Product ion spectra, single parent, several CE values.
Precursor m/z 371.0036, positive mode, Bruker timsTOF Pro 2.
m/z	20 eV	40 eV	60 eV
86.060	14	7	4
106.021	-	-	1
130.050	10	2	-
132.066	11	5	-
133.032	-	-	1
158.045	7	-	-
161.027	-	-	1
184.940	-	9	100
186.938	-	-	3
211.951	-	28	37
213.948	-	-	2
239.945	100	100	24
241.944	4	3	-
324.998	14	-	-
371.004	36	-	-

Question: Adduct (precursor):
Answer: [M+H]+
Question: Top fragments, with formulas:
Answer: 324.998 C13H11BrFN2O2+; 239.945 C9H4BrFNO+; 211.951 C8H4BrFN+; 132.066 C5H10NO3+; 86.060 C4H8NO+
Question: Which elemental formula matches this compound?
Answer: C14H12BrFN2O4
Question: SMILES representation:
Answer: c1(Br)cc(F)c2cc(C(=O)N3CCOC(C(=O)O)C3)[nH]c2c1
